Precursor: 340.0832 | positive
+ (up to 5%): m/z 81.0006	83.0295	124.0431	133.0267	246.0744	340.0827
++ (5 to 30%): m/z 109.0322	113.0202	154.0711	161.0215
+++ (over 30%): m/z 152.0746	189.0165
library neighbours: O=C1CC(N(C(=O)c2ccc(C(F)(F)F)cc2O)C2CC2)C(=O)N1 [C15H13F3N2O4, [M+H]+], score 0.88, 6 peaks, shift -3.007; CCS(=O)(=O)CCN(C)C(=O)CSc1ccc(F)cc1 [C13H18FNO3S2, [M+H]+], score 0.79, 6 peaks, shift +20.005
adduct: [M+H]+
formula: C13H16F3NO4S
smiles: CCS(=O)(=O)CCN(C)C(=O)c1ccc(C(F)(F)F)cc1O
instrument: Bruker timsTOF Pro 2
collision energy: 20/40/60 eV combined
ccs: 169.9
